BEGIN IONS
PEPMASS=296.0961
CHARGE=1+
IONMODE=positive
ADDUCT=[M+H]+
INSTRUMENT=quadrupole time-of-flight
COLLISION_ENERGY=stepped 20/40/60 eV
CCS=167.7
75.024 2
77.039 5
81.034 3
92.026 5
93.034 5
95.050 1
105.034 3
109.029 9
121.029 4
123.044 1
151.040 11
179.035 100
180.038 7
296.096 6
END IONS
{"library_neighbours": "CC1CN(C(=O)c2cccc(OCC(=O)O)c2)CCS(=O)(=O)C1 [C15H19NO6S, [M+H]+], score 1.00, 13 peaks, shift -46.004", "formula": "C14H17NO4S", "fragments": "179.035 C9H7O4+, 151.040 C8H7O3+, 93.034 C6H5O+, 92.026 C6H4O+, 77.039 C6H5+", "diagnostic_ions": "105.034 = benzoyl, 77.039 = phenyl", "smiles": "CC1CN(C(=O)c2cccc(OCC(=O)O)c2)CCS1", "name": "2-[3-(2-methylthiomorpholine-4-carbonyl)phenoxy]acetic acid"}
